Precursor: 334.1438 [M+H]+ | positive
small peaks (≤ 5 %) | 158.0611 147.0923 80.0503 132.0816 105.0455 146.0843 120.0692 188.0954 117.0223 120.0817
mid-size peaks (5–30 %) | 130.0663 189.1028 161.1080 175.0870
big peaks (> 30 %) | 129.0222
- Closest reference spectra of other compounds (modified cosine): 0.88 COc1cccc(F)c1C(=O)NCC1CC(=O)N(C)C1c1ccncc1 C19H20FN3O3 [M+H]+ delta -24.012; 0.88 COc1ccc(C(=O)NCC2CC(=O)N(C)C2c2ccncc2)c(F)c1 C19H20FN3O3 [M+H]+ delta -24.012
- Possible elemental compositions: C16H20ClN5O (+2.7 ppm), C15H25Cl2N3O (-2.8 ppm), C13H20FN3O6 (+8.7 ppm); 54 CHNOPSFCl formulas within 10 ppm
- Chemical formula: C16H20ClN5O
- Major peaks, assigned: 189.1028 C11H13N2O+, 175.0870 C10H11N2O+, 161.1080 C10H13N2+, 130.0663 C9H8N+, 129.0222 C5H6ClN2+
- Which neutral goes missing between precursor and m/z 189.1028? C5H8ClN3
- Identify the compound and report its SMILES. CN1C(=O)CC(CNCc2c(Cl)cnn2C)C1c1ccncc1
- MS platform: Bruker timsTOF Pro 2
- CE: 40 eV
- Collision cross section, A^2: 176.5
